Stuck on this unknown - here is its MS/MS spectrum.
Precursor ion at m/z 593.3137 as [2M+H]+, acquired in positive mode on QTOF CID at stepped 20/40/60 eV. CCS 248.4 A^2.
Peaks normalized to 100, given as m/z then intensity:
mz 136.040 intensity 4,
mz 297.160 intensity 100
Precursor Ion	C36H41N4O4+
Formula	C18H20N2O2
Smiles	Cn1ccc(C(=O)N2CCC(c3ccccc3)CC2)cc1=O
